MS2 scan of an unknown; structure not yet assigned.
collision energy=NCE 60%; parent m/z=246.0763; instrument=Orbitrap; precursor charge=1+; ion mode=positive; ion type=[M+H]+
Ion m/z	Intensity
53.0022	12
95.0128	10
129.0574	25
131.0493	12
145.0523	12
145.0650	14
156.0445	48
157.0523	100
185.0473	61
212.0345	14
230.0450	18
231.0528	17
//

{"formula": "C13H11NO4", "smiles": "[nH]1c(-c2ccccc2OC)ccc(C(=O)O)c1=O"}
